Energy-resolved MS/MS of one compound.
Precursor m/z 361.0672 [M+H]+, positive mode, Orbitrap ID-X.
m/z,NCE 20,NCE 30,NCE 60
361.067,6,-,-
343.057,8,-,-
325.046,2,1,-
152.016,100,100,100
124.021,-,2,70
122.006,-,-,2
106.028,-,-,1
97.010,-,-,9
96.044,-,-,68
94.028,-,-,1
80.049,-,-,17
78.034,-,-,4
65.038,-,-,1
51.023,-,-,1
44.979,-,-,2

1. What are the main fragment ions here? 152.016 C7H6NOS+; 124.021 C6H6NS+; 96.044 C5H6NO+; 80.049 C5H6N+
2. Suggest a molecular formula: C17H16N2O3S2
3. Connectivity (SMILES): CSc1ncccc1C(=O)NCC(O)(c1ccoc1)c1cccs1
